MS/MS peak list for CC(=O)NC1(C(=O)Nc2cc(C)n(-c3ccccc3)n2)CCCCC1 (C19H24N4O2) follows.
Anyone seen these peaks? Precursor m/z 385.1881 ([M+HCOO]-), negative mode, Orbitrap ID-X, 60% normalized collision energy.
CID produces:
• 172.087 ... 1.000 C10H10N3-
• 297.172 ... 0.894 C17H21N4O-
• 44.998 ... 0.588
• 171.080 ... 0.195 C10H9N3-
• 122.097 ... 0.066 C8H12N-
• 92.050 ... 0.062 C6H6N-
• 65.014 ... 0.060 C3HN2-
• 166.098 ... 0.054
